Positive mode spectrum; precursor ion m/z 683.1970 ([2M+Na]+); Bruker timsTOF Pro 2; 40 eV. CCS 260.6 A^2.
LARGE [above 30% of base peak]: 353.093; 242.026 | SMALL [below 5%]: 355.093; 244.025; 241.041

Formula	C17H18N2O3S
Smiles	Cc1ccccc1-c1nc(C(=O)NC2(C(=O)O)CCCC2)cs1
